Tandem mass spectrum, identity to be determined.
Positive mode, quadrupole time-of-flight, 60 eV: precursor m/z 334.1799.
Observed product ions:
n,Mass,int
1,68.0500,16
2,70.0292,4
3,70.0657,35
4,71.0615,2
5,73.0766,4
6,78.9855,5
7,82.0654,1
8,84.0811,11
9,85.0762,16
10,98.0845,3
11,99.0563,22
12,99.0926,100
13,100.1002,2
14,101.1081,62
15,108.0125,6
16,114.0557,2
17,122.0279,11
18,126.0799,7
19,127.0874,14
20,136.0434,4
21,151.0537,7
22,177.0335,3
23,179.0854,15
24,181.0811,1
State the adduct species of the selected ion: [M+H]+. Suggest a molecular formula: C14H27N3O4S. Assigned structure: S(C)(=O)(=O)N1CCCN(C(=O)NC2CC(OC(C)C)C2)CC1.
